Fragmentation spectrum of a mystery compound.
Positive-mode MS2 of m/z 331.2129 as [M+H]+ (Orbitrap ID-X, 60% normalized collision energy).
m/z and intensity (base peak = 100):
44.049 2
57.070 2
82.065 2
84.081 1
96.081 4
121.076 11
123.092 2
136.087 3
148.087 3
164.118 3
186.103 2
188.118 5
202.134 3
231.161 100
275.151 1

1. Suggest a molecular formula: C18H26N4O2
2. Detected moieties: carbamate; pyrrolidine
3. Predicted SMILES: O=C(OC(C)(C)C)N1CC2CN(c3cc4c(nn3)CCC4)CC2C1
